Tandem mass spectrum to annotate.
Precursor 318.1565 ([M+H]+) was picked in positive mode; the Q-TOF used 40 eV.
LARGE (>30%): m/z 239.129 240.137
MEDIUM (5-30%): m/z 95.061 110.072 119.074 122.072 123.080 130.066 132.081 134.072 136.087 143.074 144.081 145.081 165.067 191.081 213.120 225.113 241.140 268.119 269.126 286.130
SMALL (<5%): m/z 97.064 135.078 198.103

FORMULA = C15H19N5O3
SMILES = C1Cc2nc(COC)nn2CC1Nc1ccc([N+](=O)[O-])c(C)c1
